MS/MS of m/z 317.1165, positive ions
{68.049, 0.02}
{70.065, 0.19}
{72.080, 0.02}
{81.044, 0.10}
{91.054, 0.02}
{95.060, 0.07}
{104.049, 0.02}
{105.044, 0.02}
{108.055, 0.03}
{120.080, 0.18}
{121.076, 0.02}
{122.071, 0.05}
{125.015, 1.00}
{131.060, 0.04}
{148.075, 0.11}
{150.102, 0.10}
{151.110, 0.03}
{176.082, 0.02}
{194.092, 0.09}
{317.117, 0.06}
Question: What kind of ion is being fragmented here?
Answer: [M+H]+
Question: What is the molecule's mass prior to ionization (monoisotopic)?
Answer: 316.1091
Question: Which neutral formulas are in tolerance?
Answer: C16H17ClN4O (+0.4 ppm), C11H22FO7P (+1.6 ppm), C21H16O3 (-2.3 ppm), C12H18FN4O3P (-2.6 ppm), C10H18F2N2O7 (+3.2 ppm); 28 CHNOPSFCl formulas within 5 ppm
Question: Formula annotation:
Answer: C16H17ClN4O
Question: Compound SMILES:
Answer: O=C(NCc1ccccc1Cl)c1ccc(N2CCCC2)nn1
Question: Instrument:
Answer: Orbitrap ID-X
Question: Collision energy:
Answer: 60% (normalized)
